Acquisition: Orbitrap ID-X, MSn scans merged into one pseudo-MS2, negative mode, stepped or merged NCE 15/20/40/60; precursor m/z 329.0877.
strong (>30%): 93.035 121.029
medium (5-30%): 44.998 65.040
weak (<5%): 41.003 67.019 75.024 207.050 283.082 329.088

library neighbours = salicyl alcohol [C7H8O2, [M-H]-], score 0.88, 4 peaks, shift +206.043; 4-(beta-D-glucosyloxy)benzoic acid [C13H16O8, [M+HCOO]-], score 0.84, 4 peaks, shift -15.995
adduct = [M+HCOO]-
formula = C13H16O7
np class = Shikimates and Phenylpropanoids / Phenolic acids (C6-C1)
smiles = C1(Oc2ccccc2C=O)OC(CO)C(O)C(O)C1O
name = Helicin
reported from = Crepis foetida
